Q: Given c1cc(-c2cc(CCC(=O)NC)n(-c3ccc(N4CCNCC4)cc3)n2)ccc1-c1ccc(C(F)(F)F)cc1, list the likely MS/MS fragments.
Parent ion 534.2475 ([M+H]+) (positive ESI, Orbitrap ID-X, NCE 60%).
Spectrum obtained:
257.140, 97 [C14H17N4O+];
247.073, 100;
229.145, 32 [C13H17N4+];
215.129, 69 [C12H15N4+];
214.134, 38;
214.098, 53;
213.102, 52 [C13H13N2O+];
178.078, 21;
171.092, 53;
169.076, 57;
159.091, 29 [C10H11N2+];
158.084, 30;
157.076, 21;
156.068, 22;
135.091, 28 [C8H11N2+];
55.018, 23 [C3H3O+]
